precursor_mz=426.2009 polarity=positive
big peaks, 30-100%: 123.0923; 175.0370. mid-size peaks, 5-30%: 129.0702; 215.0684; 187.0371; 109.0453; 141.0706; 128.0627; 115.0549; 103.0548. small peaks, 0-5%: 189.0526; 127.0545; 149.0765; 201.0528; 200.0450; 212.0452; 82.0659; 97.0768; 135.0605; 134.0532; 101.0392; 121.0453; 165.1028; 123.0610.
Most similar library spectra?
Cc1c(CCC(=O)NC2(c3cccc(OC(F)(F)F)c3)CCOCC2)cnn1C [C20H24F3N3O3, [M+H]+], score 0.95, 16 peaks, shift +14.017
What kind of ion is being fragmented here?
[M+H]+
Formulas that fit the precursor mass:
C21H26F3N3O3 (+2.3 ppm), C11H24F5N9O3 (+3.3 ppm), C19H37ClNO3PS (+3.7 ppm), C21H24FN7O2 (-9.2 ppm); 118 CHNOPSFCl formulas within 10 ppm
Top-ranked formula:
C21H26F3N3O3
Deduce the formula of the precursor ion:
C21H27F3N3O3+
Can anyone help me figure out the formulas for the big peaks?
215.0684 C11H10F3O+, 175.0370 C8H6F3O+, 129.0702 C10H9+
Moieties:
amide, benzene ring, pyrazole, trifluoromethyl
Structure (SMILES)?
Cc1n[nH]c(C)c1C(C)CC(=O)NC1(c2cccc(OC(F)(F)F)c2)CCOCC1
Which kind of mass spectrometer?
Bruker timsTOF Pro 2
Energy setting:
60 eV
Collision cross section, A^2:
191.3
